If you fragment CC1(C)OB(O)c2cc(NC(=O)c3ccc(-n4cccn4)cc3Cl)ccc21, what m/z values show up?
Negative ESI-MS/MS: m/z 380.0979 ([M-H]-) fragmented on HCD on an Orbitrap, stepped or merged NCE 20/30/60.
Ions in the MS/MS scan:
42.9992: 7 BO2-; 177.0222: 6 C9H6ClN2-; 201.0708: 4; 202.0676: 100 C10H9BNO3-; 380.0965: 96 C19H16BClN3O3-
